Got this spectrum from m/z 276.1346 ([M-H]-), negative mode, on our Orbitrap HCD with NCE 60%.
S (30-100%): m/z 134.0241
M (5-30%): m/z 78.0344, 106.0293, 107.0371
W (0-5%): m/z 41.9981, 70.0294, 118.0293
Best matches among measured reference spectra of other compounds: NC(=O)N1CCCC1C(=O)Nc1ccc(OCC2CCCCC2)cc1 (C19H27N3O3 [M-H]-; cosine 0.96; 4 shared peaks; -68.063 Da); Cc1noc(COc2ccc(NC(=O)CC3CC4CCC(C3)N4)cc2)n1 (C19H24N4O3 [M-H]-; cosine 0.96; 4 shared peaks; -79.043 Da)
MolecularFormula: C14H19N3O3
Annotation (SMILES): NCCOc1ccc(NC(=O)C2CCC(=O)NC2)cc1
